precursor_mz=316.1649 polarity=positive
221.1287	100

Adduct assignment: [M+H]+
Write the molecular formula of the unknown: C17H21N3O3
What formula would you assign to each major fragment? 221.1287 C12H17N2O2+
How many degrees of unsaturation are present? 9
What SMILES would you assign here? C1C(OC)CN(C(=O)c2[nH]ccc2C)C1COc1cccnc1
Instrument: Bruker timsTOF Pro 2
Collision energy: 20 eV
Collision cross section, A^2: 244.9
